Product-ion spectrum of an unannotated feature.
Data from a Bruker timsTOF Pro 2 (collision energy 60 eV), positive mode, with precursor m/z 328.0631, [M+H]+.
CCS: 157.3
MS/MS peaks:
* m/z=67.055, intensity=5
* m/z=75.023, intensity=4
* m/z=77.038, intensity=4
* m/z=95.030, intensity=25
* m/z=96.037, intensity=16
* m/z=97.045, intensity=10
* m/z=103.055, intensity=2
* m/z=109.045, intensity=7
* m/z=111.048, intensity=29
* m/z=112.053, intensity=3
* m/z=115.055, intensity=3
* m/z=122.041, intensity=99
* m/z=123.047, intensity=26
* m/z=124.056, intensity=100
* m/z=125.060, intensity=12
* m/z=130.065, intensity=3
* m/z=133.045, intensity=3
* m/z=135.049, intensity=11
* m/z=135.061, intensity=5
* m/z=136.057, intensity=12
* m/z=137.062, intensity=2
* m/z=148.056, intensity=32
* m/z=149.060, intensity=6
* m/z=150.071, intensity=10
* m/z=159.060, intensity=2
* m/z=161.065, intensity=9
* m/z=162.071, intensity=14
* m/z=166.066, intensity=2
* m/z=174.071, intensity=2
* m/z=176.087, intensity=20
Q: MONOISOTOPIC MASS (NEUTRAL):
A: 327.0552
Q: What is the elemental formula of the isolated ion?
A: C12H14F4NO3S+
Q: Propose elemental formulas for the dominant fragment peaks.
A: 176.087 C11H11FN+, 148.056 C9H7FN+, 96.037 C6H5F+
Q: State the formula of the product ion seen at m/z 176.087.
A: C11H11FN+
Q: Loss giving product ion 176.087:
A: CH3F3O3S
Q: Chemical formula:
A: C12H13F4NO3S
Q: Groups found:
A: alcohol, aniline nitrogen, benzene ring, piperidine, trifluoromethyl, aryl fluoride
Q: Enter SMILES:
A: O=S(=O)(c1cc(F)ccc1N1CCC(O)CC1)C(F)(F)F
Q: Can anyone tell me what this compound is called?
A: 1-(4-fluoro-2-trifluoromethanesulfonylphenyl)piperidin-4-ol
